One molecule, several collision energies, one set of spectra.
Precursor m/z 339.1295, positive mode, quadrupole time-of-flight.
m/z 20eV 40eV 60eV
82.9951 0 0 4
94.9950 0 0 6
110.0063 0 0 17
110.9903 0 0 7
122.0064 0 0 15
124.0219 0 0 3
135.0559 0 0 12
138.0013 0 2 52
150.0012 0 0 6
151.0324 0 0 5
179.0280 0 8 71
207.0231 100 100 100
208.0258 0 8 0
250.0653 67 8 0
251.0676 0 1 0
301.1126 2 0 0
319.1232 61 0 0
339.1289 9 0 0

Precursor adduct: [M+H]+
Which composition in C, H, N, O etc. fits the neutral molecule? C15H19FN4O2S
Inferred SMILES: Cc1c(C(=O)N2CCNCC(C)(F)C2)sc2ncn(C)c(=O)c12
